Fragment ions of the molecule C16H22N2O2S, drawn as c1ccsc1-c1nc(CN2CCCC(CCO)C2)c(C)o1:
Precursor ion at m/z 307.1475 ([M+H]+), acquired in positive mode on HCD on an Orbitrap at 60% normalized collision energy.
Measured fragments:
{43.018, 14} {69.033, 9} {110.006, 100} {130.123, 3} {178.032, 39}
